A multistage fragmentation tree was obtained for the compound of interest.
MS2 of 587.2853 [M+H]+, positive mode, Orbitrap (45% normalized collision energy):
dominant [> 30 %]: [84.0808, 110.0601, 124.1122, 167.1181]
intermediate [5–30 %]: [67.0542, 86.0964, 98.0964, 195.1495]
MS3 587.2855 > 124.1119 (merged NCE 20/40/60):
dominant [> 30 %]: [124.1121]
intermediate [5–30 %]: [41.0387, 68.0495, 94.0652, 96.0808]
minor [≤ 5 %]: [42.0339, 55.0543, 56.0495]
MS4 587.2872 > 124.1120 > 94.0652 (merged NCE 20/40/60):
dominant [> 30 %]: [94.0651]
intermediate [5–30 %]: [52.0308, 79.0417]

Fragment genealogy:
C33H39N4O6+ -(C25H25N3O6)-> C8H14N+ -(C2H6)-> C6H8N+
{"formula": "C33H38N4O6", "smiles": "C1CN(C(=O)Oc2ccc3nc4c(c(CC)c3c2)Cn2c-4cc3c(c2=O)COC(=O)C3(O)CC)CCC1N1CCCCC1", "name": "irinotecan"}
